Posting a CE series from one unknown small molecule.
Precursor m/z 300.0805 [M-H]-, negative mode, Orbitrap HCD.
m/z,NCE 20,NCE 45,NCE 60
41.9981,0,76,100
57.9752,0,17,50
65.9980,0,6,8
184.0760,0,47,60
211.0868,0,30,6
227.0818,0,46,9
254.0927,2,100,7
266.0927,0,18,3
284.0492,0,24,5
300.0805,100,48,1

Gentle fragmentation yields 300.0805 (C15H14N3O2S-) as the main ion, while stronger fragmentation makes 41.9981 (CNO-) the main ion.
formula	C15H15N3O2S
smiles	N1C(=O)CC(c2ccc(C)cc2)c2c1[nH]c(SC)nc2=O
